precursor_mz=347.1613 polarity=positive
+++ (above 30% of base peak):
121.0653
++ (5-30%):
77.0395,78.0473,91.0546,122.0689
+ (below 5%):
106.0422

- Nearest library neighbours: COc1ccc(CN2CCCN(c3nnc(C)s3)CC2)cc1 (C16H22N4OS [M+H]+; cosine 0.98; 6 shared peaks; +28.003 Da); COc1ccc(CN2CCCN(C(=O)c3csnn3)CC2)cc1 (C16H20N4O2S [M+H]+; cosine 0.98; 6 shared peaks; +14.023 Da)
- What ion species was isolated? [M+H]+
- Best-fit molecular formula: C18H22N2O5
- Main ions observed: 121.0653 C8H9O+, 91.0546 C7H7+, 77.0395 C6H5+
- Compound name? (2-oxopyrrolidin-3-yl)methyl 1-[(4-methoxyphenyl)methyl]-5-oxopyrrolidine-3-carboxylate
- Deduced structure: COc1ccc(CN2CC(C(=O)OCC3CCNC3=O)CC2=O)cc1
- Which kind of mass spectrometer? Bruker timsTOF Pro 2
- Energy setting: 60 eV
- Collision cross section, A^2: 255.6
